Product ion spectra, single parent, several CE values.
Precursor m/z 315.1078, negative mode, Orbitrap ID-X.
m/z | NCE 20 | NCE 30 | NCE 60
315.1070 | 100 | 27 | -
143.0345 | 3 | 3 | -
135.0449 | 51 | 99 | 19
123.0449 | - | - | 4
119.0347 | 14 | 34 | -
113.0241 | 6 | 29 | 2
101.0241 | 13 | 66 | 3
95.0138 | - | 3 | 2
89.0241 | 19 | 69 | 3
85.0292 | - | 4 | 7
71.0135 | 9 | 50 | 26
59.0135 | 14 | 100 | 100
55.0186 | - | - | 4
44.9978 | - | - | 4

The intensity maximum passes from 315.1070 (C14H19O8-) at low energy to 59.0135 (C2H3O2-) at high energy.
Adduct: [M-H]-
Formula: C14H20O8
Class: Organic oxygen compounds > Organooxygen compounds > Carbohydrates and carbohydrate conjugates
Np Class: Shikimates and Phenylpropanoids; Phenylethanoids (C6-C2); Phenylethanoids
Name: dopaol beta-D-glucoside
Smiles: OCC1OC(OCCc2ccc(O)c(O)c2)C(O)C(O)C1O
Reported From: Sargentodoxa cuneata, Marchantia polymorpha, Aconitum napellus, among others
